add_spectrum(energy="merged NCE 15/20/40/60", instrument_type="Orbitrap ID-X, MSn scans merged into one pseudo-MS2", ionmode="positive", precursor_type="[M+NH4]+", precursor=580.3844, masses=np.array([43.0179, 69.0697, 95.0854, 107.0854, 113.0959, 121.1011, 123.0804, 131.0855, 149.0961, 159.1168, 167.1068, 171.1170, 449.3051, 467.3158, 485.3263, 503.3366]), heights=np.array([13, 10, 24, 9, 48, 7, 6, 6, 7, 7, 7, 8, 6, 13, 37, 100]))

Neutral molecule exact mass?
562.3506
What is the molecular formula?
C32H50O8
Annotate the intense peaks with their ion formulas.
503.3366 C30H47O6+; 485.3263 C30H45O5+; 113.0959 C7H13O+; 95.0854 C7H11+; 43.0179 C2H3O+
Biosynthetic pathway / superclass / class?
Terpenoids > Triterpenoids
Which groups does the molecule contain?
ester; ketone; alcohol; steroid-type tetracycle
Propose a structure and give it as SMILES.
CC(=O)OC(C)(C)CCC(=O)C(C)(O)C1C(O)CC2(C)C3CC=C4C(CC(O)C(O)C4(C)C)C3(C)C(=O)CC12C
Give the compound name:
Cucurbitacin IIa
List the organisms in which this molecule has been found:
Hemsleya pengxianensis, Hemsleya graciliflora, among others
